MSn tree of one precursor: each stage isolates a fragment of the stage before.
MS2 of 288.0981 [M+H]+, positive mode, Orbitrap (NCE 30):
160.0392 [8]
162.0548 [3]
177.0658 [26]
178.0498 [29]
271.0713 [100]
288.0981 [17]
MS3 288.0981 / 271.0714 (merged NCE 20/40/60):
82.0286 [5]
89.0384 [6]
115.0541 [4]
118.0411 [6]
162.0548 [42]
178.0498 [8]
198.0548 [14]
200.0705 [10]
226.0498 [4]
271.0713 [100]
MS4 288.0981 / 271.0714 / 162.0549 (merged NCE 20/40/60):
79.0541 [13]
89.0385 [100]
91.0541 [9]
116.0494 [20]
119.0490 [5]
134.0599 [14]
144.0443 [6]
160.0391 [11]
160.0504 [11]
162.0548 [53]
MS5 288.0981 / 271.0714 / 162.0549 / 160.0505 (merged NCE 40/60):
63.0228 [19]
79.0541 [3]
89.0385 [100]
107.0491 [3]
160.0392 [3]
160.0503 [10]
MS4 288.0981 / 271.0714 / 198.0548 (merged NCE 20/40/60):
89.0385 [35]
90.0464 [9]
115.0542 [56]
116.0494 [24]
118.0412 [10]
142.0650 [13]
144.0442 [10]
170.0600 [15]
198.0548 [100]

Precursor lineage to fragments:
C14H14N3O4+, minus H3N gives C14H11N2O4+, minus C5H3NO2 gives C9H8NO2+
C14H14N3O4+, minus H3N gives C14H11N2O4+, minus C2H3NO2 gives C12H8NO2+
- Which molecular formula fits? C14H13N3O4
- Structure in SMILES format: NCc1cccc2c1C(=O)N(C1CCC(=O)NC1=O)C2=O
